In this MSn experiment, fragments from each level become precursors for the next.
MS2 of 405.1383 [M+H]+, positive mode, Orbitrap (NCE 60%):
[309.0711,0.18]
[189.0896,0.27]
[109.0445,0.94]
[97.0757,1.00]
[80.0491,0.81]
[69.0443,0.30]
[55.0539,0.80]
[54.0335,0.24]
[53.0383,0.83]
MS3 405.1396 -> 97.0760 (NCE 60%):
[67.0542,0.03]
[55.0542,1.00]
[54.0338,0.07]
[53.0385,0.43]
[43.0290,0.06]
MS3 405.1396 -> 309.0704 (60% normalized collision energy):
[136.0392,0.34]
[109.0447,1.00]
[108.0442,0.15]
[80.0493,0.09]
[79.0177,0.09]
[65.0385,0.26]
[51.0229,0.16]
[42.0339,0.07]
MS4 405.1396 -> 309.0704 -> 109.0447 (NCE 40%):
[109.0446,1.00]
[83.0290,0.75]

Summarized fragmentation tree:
C19H22FN4O3S+ -(C14H13FN2O3S)-> C5H9N2+
So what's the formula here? C19H21FN4O3S
Structure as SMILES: Cc1[nH]c(-c2nnc(C3CCC3)o2)c(C)c1S(=O)(=O)NCc1ccccc1F
Known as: 5-(5-CYCLOBUTYL-1,3,4-OXADIAZOL-2-YL)-N-[(2-FLUOROPHENYL)METHYL]-2,4-DIMETHYL-1H-PYRROLE-3-SULFONAMIDE
